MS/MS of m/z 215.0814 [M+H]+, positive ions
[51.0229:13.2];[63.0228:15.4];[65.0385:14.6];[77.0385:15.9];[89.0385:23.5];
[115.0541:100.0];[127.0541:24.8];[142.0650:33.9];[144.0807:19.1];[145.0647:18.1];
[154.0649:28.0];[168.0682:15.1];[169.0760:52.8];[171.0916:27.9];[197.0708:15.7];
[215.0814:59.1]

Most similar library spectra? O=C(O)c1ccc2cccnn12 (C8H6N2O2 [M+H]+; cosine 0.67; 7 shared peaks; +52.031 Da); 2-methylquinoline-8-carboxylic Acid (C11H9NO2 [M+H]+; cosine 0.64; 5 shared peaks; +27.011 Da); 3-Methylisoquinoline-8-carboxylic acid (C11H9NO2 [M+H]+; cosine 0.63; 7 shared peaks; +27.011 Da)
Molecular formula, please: C12H10N2O2
Q: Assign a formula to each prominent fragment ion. 197.0708 C12H9N2O+, 171.0916 C11H11N2+, 169.0760 C11H9N2+, 168.0682 C11H8N2+, 154.0649 C11H8N+, 77.0385 C6H5+
What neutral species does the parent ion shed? H2O (water) to 197.0708; CO2 (carbon dioxide) to 171.0916; CH2O2 (formic acid (or H2O + CO)) to 169.0760
RDBE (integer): 9
Structure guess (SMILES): Nc1c(C(=O)O)ccnc1-c1ccccc1
MS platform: Orbitrap ID-X, MSn scans merged into one pseudo-MS2
Collision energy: NCE 20/40/45/60 merged
